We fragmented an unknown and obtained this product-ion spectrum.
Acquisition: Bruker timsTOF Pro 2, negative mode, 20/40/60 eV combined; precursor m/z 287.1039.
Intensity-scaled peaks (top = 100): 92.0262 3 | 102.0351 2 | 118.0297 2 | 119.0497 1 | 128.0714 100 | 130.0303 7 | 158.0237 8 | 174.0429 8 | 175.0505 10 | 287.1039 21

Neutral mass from [M-H]-: 287.1039 + 1.0073 = 288.1112 Da.
Of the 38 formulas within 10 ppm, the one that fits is C15H16N2O4 (+0.6 ppm, RDBE 9).
Consistent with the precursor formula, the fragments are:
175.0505 C9H7N2O2-, loss of C6H8O2
174.0429 C9H6N2O2-, loss of C6H9O2
158.0237 C9H4NO2-, loss of C6H11NO2
130.0303 C8H4NO-, loss of C7H11NO3
128.0714 C6H10NO2-, loss of C9H5NO2
92.0262 C6H4O-, loss of C9H11N2O3
Rough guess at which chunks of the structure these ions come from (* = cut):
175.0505 *N(*)C(=O)Cc1noc2ccccc12
174.0429 *N(*)C(=O)Cc1noc2ccccc12
158.0237 *C(=O)Cc1noc2ccccc12
130.0303 *Cc1noc2ccccc12
The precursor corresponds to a C15H16N2O4 species with structure CC1(C(=O)O)CCN(C(=O)Cc2noc3ccccc23)C1.
Other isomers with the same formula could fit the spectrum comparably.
